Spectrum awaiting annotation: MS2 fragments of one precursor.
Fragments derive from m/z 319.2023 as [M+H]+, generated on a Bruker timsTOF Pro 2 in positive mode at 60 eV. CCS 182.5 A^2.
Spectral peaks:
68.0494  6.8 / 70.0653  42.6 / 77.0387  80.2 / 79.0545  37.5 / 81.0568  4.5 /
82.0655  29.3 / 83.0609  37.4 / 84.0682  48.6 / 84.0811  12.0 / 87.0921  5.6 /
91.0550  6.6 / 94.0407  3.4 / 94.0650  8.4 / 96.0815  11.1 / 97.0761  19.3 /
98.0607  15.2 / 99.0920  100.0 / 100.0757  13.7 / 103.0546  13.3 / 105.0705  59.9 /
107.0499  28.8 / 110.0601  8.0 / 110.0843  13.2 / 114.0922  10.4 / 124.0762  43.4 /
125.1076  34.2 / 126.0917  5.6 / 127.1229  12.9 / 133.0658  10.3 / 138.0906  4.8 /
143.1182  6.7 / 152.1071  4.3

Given [M+H]+, one obtains M = 319.2023 - 1.0073 = 318.1950 Da.
Tolerance 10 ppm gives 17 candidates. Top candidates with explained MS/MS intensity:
C11H26N8OS 0.0 ppm, 97%
C18H26N2O3 +2.1 ppm, 100%
C12H27N6O2P +5.4 ppm, 97%
C11H23FN8O2 +7.0 ppm, 97%
C13H24F2N6O -9.2 ppm, 97%
Formula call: C18H26N2O3 | +2.1 ppm | RDBE 7
Annotated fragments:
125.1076 C7H13N2+, loss of C11H14O3
124.0762 C7H10NO+, loss of C11H17NO2
105.0705 C8H9+, loss of C10H18N2O3
99.0920 C5H11N2+, loss of C13H16O3
84.0682 C4H8N2+, loss of C14H19O3
83.0609 C4H7N2+, loss of C14H20O3
79.0545 C6H7+, loss of C12H20N2O3
77.0387 C6H5+, loss of C12H22N2O3; phenyl
70.0653 C4H8N+, loss of C14H19NO3
Formula C18H26N2O3 - structure O=C(C1CCC1)N1CCN(CC(O)COc2ccccc2)CC1.
Stereochemistry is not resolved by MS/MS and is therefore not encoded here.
